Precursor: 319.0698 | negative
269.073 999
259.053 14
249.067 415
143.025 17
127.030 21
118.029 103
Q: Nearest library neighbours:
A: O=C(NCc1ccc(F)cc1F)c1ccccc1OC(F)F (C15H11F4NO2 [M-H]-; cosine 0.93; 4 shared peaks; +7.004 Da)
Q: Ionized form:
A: [M-H]-
Q: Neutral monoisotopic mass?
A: 320.0773
Q: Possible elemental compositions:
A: C16H11F3N2O2 (-0.6 ppm), C9H8F4N8O (+4.2 ppm), C13H13ClN6O2 (-5.5 ppm), C12H16O10 (+8.5 ppm); 81 CHNOPSFCl formulas within 10 ppm
Q: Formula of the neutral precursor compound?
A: C16H11F3N2O2
Q: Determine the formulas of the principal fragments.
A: 269.073 C15H10FN2O2-; 249.067 C15H9N2O2-; 118.029 C7H4NO-
Q: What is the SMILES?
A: N#Cc1ccc(CNC(=O)c2ccccc2OC(F)F)c(F)c1
Q: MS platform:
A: Bruker timsTOF Pro 2
Q: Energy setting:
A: 20 eV
Q: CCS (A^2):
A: 178.1
